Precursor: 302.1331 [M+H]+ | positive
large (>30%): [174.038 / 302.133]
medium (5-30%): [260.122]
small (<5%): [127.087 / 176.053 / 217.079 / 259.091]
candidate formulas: C16H19N3OS (+3.1 ppm), C18H20ClNO (+8.2 ppm), C9H20FN3O7 (-9.0 ppm); 31 CHNOPSFCl formulas within 10 ppm
formula: C16H19N3OS
rdbe: 9
groups: amide, tertiary amine, benzene ring, piperazine, thiazole
smiles: CC(=O)N1CCN(Cc2csc(-c3ccccc3)n2)CC1
instrument: Bruker timsTOF Pro 2
collision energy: 20 eV
ccs: 174.8
